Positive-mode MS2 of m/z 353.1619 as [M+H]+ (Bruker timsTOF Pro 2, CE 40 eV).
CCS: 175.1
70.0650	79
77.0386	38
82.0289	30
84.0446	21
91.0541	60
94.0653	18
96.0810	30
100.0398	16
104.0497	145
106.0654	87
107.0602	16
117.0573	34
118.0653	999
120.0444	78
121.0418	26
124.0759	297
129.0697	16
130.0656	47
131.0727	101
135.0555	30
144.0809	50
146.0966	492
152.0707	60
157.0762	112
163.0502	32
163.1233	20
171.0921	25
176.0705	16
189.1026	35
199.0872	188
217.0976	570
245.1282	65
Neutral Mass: 352.1535
Candidate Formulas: C14H23F3N4OS (+0.4 ppm), C19H20N4O3 (+3.1 ppm), C14H26FN2O5P (-4.9 ppm); 56 CHNOPSFCl formulas within 10 ppm
Formula: C19H20N4O3
Fragments: 157.0762 C10H9N2+; 146.0966 C10H12N+; 124.0759 C7H10NO+; 118.0653 C8H8N+; 104.0497 C7H6N+
Smiles: O=C(CCc1nc(-c2ccco2)no1)N1CCC(Nc2ccccc2)C1
Name: 3-[3-(furan-2-yl)-1,2,4-oxadiazol-5-yl]-1-[3-(phenylamino)pyrrolidin-1-yl]propan-1-one
